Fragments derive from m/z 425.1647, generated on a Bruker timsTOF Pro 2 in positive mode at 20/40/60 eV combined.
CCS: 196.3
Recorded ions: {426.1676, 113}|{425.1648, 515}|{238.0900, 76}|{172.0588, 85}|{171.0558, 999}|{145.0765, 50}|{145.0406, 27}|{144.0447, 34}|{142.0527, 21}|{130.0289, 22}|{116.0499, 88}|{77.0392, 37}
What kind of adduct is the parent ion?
[M+H]+
Chemical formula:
C22H24N4O3S
Structure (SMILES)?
O=C(NCC1CCN(S(=O)(=O)c2ccccc2)CC1)c1ccnn1-c1ccccc1
